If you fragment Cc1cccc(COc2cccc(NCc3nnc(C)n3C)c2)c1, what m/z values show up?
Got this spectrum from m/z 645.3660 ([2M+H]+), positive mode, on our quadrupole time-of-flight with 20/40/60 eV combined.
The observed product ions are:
{"msms": [[98.072, 21, "C4H8N3+"], [105.071, 2, "C8H9+"], [226.123, 5, "C15H16NO+"], [323.188, 100, "C19H23N4O+"]]}
